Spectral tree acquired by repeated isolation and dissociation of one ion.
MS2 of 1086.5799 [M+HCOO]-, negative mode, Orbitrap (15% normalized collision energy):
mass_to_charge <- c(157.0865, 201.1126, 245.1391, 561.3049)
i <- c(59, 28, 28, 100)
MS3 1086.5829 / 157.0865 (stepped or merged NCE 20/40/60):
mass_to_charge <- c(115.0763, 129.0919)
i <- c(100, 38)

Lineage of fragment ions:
C54H88NO21-, minus C46H75NO18 gives C8H13O3-
- Which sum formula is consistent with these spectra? C53H87NO19
- Identify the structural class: Organooxygen compounds / Carbohydrates and carbohydrate conjugates
- Library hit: Tylvalosin
- SMILES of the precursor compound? CCC1OC(=O)CC(OC(C)=O)C(C)C(OC2OC(C)C(OC3CC(C)(O)C(OC(=O)CC(C)C)C(C)O3)C(N(C)C)C2O)C(CC=O)CC(C)C(=O)C=CC(C)=CC1COC1OC(C)C(O)C(OC)C1OC
